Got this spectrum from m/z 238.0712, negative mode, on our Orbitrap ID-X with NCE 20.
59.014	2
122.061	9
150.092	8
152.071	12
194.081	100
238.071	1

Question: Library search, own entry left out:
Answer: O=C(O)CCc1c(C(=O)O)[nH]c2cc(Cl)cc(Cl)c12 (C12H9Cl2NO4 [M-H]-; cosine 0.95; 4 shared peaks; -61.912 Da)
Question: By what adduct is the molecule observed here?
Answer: [M-H]-
Question: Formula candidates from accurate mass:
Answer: C12H14FNOS (+1.9 ppm), C9H15F2NO2S (-2.8 ppm), C11H13NO5 (-3.7 ppm); 5 CHNOPSFCl formulas within 5 ppm
Question: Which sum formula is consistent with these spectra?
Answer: C11H13NO5
Question: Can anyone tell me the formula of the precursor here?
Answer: C11H12NO5-
Question: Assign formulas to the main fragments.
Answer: 194.081 C10H12NO3-; 152.071 C8H10NO2-; 150.092 C9H12NO-; 122.061 C7H8NO-
Question: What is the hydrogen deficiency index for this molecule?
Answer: 6
Question: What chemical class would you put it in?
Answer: Carbonyl compounds
Question: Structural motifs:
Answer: carboxylic acid, ketone
Question: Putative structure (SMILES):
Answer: CC(=O)c1[nH]cc(CCC(=O)O)c1CC(=O)O
